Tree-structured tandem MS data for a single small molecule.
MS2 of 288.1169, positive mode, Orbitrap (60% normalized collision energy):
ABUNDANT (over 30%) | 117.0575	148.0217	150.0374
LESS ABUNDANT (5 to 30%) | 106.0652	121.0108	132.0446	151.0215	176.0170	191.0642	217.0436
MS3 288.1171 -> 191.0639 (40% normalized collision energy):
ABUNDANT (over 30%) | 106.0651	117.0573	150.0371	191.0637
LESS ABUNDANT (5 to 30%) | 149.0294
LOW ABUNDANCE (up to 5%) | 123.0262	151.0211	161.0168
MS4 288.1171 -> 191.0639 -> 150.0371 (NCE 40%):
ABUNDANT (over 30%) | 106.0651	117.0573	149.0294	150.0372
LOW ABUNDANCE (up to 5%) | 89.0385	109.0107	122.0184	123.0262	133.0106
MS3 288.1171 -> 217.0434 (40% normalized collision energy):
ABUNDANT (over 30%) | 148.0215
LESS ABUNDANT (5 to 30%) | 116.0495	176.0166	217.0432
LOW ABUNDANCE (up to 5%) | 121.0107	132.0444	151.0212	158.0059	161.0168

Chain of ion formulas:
C15H18N3OS+ -(C5H7NO)-> C10H11N2S+ -(C2H3N)-> C8H8NS+
C15H18N3OS+ -(C4H9N)-> C11H9N2OS+
adduct	[M+H]+
formula	C15H17N3OS
smiles	Cc1nc(-c2ccccc2NC(=O)NC2CCC2)cs1
